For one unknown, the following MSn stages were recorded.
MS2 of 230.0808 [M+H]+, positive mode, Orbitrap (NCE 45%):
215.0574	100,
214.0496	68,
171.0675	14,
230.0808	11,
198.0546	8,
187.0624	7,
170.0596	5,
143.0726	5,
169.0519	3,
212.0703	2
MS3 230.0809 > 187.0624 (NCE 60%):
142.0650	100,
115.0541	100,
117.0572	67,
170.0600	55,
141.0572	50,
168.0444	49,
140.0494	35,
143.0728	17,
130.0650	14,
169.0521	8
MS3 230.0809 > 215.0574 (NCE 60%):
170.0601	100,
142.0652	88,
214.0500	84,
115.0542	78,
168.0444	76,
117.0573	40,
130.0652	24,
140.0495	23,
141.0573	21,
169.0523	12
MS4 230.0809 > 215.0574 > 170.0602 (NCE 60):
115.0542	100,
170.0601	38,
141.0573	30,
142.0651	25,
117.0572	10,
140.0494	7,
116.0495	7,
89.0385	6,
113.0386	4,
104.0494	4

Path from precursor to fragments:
C13H12NO3+ -(C2H3O)-> C11H9NO2+
C13H12NO3+ -(CH3)-> C12H9NO3+ -(CHO2)-> C11H8NO+
1. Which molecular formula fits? C13H11NO3
2. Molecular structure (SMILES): COc1ccc(C(=O)O)cc1-c1ccccn1
